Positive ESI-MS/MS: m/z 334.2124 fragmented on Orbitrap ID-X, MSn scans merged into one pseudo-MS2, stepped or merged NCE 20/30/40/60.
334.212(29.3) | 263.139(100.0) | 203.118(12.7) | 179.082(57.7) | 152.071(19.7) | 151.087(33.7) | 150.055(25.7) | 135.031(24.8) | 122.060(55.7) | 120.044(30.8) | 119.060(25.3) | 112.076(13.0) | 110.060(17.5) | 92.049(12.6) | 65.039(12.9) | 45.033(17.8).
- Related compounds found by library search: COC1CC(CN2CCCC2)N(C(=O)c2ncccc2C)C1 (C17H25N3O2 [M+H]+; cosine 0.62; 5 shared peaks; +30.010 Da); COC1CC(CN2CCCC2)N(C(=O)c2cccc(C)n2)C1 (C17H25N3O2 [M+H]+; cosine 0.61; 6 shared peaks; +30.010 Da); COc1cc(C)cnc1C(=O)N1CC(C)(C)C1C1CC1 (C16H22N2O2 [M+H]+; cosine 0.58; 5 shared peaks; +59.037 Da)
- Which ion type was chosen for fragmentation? [M+H]+
- Formulas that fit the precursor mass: C18H27N3O3 (-0.4 ppm), C13H28ClN7O (+2.2 ppm), C11H27N9OS (-2.4 ppm), C18H30ClF2N (+4.9 ppm); 9 CHNOPSFCl formulas within 5 ppm
- Based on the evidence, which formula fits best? C18H27N3O3
- Any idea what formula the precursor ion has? C18H28N3O3+
- Substructures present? ester, alcohol, methoxy, secondary amine, tertiary amine, pyridine, piperidine
- Candidate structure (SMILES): c1(C(C(=O)OC)N2CCC(CO)(NCC3CC3)CC2)cccnc1
